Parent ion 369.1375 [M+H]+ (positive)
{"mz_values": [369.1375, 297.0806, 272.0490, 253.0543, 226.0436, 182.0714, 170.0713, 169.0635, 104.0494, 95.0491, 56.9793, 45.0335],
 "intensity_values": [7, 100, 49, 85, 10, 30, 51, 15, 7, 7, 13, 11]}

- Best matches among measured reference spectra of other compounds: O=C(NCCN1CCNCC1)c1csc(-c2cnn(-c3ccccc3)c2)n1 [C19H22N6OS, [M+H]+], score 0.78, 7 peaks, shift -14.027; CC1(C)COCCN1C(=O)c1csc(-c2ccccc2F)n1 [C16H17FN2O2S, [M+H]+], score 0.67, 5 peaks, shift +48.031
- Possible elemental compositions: C18H22ClFN2O3 (-0.2 ppm), C19H20N4O2S (-1.3 ppm), C20H26Cl2O2 (-2.1 ppm), C12H22F5N2O3P (+3.8 ppm), C14H24O11 (-4.4 ppm); 50 CHNOPSFCl formulas within 5 ppm
- Which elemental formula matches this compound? C19H20N4O2S
- Product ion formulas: 297.0806 C15H13N4OS+, 272.0490 C13H10N3O2S+, 253.0543 C13H9N4S+, 226.0436 C12H8N3S+, 45.0335 C2H5O+
- Elucidated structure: c1c(-c2nc(C(=O)N3CCOCC3(C)C)cs2)cnn1-c1ccccc1
- Instrument: Orbitrap ID-X, MSn scans merged into one pseudo-MS2
- Collision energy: NCE 15/20/40/60 merged
